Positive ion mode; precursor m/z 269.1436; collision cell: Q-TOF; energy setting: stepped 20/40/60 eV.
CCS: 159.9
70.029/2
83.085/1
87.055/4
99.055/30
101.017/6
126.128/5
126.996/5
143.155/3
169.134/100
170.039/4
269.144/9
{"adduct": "[M+H]+", "formula": "C12H20N4OS", "precursor_ion": "C12H21N4OS+", "fragments": "169.134 C9H17N2O+; 101.017 C3H5N2S+; 99.055 C4H7N2O+", "rdbe": "5", "smiles": "CC1CCCCN1CCNC(=O)Nc1nccs1"}
